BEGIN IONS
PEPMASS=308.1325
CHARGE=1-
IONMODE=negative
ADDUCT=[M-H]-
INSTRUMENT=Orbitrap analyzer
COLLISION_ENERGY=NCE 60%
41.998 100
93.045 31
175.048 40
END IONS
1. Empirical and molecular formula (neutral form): C16H23NO3S
2. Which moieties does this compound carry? amide, alcohol, thiophene
3. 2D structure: O=C(NCC1(O)CCOCC1)C1(c2cccs2)CCCC1
